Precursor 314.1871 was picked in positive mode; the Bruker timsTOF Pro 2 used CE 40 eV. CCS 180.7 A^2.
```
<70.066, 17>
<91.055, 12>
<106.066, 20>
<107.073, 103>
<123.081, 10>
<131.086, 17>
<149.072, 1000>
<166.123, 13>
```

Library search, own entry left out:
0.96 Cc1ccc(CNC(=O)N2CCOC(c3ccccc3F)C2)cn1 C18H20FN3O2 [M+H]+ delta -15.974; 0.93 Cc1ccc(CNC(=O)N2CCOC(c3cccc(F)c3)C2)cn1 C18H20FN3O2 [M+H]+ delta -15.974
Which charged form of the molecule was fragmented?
[M+H]+
Possible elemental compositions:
C12H29Cl2N5 (-0.6 ppm), C10H25ClFN7O (+1.6 ppm), C18H23N3O2 (+2.5 ppm), C13H29FNO4P (-6.4 ppm), C13H23F4N3O (+6.7 ppm); 25 CHNOPSFCl formulas within 10 ppm
Elemental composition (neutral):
C18H23N3O2
Anyone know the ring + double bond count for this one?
9
2D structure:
CCc1ccc(C2CCCN2C(=O)NCc2ccc(C)nc2)o1
